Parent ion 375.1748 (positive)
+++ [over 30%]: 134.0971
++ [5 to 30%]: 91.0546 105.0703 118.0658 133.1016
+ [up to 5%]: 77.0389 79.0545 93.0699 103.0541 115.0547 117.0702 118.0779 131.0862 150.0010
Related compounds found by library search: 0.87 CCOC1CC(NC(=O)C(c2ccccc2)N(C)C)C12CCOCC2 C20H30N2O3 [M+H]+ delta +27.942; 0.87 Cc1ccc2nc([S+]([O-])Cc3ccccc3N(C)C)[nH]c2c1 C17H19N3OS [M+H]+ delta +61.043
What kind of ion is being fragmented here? [M+H]+
Formulas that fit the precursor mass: C20H26N2O3S (+3.0 ppm), C12H22F4N6O3 (-3.8 ppm), C11H23N10O3P (-4.5 ppm), C15H24F2N6OS (-6.7 ppm), C13H23FN8O2S (+7.1 ppm); 90 CHNOPSFCl formulas within 10 ppm
Identify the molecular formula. C20H26N2O3S
Peak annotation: 134.0971 C9H12N+, 133.1016 C10H13+, 118.0658 C8H8N+, 117.0702 C9H9+, 91.0546 C7H7+, 77.0389 C6H5+
Which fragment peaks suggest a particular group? 91.0546 = benzyl/tropylium; 77.0389 = phenyl
Rings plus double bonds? 9
Notes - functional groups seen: amide; sulfonamide; benzene ring
Please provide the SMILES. Cc1cc(C)c(C)c(S(=O)(=O)NC(C(=O)N(C)C)c2ccccc2)c1C
Instrument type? Bruker timsTOF Pro 2
CE: 60 eV
CCS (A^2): 184.1
